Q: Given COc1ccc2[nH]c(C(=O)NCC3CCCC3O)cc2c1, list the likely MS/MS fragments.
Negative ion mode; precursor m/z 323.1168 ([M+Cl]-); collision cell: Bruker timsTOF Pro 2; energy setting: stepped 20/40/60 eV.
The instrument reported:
strong (>30%): 272.1166 287.1395
medium (5-30%): 131.0377
weak (<5%): 288.1480
Ion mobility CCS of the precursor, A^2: 256.4
